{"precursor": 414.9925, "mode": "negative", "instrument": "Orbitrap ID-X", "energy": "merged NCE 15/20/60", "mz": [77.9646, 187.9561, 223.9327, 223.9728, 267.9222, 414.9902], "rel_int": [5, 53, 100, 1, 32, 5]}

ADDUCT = [M-H]-
NEUTRAL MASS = 416.0000
CANDIDATE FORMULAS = C16H14Cl2N2O5S (-0.7 ppm), C18H4F4N4O2S (+1.6 ppm), C16H10F2O9S (-3.8 ppm), C12H14FO11PS (+4.6 ppm); 142 CHNOPSFCl formulas within 5 ppm
FORMULA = C16H14Cl2N2O5S
SMILES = c1c(C(=O)OCCNC(=O)c2ccccc2)c(Cl)cc(Cl)c1S(N)(=O)=O
